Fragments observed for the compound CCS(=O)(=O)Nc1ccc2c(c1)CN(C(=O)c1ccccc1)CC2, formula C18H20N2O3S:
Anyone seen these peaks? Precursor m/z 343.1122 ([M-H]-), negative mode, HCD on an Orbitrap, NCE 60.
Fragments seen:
strong (>30%): 118.0658 [C8H8N-] 250.1113 [C16H14N2O-] 251.1192 [C16H15N2O-]
medium (5-30%): 63.9619 [O2S-] 116.0502 [C8H6N-] 120.0450 [C7H6NO-] 145.0768 [C9H9N2-] 249.1033 [C16H13N2O-]
